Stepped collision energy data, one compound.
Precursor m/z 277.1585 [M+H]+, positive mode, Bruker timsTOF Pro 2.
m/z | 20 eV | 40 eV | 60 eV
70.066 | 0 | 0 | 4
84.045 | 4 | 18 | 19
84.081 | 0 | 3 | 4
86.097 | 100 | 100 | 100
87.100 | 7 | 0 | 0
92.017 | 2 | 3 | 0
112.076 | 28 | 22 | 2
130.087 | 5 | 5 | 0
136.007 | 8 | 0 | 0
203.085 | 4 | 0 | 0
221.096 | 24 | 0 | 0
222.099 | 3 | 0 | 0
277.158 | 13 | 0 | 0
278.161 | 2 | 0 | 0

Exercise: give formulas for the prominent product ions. 221.096 C8H17N2O3S+, 112.076 C6H10NO+, 86.097 C5H12N+, 84.045 C4H6NO+
What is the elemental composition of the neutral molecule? C12H24N2O3S
Putative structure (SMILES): CCN(C(=O)NCCS(=O)(=O)C(C)(C)C)C1CC1
Compound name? 1-cyclopropyl-1-ethyl-3-[2-(2-methylpropane-2-sulfonyl)ethyl]urea
